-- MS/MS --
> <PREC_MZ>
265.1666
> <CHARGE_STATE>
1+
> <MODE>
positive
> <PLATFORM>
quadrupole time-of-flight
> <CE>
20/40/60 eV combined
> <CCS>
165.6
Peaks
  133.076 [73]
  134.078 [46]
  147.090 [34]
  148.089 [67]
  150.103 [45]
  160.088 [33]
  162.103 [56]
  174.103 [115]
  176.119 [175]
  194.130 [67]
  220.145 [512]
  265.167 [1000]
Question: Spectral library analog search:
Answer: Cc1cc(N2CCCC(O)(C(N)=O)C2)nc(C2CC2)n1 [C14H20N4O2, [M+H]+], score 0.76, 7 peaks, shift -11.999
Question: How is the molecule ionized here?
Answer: [M+H]+
Question: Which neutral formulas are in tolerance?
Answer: C10H21FN4O3 (-1.7 ppm), C13H20N4O2 (+2.6 ppm), C11H25N2O3P (-3.6 ppm); 7 CHNOPSFCl formulas within 10 ppm
Question: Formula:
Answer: C13H20N4O2
Question: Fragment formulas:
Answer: 220.145 C12H18N3O+, 176.119 C10H14N3+, 174.103 C10H12N3+, 148.089 C8H10N3+, 133.076 C8H9N2+
Question: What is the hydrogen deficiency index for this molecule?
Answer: 6
Question: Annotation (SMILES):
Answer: Cc1nc(N2CCOCC2)ccc1NC(=O)C(C)N
